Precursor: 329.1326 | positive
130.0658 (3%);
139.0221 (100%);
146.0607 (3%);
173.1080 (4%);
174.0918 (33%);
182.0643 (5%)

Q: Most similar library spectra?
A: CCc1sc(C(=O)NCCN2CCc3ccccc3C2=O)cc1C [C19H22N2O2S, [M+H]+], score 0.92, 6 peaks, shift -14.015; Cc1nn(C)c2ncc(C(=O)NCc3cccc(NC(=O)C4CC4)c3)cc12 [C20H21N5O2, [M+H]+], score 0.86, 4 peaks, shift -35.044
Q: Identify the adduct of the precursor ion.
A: [M+H]+
Q: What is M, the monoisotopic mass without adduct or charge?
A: 328.1245
Q: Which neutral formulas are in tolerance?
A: C18H17F5 (+0.9 ppm), C18H20N2O2S (+2.4 ppm), C16H25O3PS (-2.7 ppm), C14H24Cl2F2N2 (-9.6 ppm), C16H19F3N2S (+9.8 ppm); 61 CHNOPSFCl formulas within 10 ppm
Q: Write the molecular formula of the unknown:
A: C18H20N2O2S
Q: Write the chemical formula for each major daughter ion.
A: 182.0643 C9H12NOS+, 174.0918 C11H12NO+, 173.1080 C11H13N2+, 139.0221 C7H7OS+, 130.0658 C9H8N+
Q: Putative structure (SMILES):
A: Cc1cc(C(=O)NCCN2CCc3ccccc3C2=O)sc1C
Q: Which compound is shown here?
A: 4,5-dimethyl-N-[2-(1-oxo-1,2,3,4-tetrahydroisoquinolin-2-yl)ethyl]thiophene-2-carboxamide
Q: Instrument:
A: Bruker timsTOF Pro 2
Q: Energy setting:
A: 40 eV
Q: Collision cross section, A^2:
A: 180.3
